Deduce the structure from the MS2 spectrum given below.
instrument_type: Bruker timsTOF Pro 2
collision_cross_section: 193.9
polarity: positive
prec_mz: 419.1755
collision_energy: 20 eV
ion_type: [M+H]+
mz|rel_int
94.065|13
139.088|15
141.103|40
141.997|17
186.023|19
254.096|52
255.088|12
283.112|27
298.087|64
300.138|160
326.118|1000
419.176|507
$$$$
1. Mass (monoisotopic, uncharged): 418.1675
2. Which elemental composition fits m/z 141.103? C7H13N2O+
3. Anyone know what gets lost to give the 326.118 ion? C6H7N
4. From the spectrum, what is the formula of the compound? C20H26N4O4S
5. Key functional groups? sulfonamide, urea, benzene ring, pyridine, piperidine
6. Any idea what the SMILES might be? CCOc1ccncc1S(=O)(=O)N1CCCCC1CNC(=O)Nc1ccccc1
7. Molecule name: 3-({1-[(4-ethoxypyridin-3-yl)sulfonyl]piperidin-2-yl}methyl)-1-phenylurea
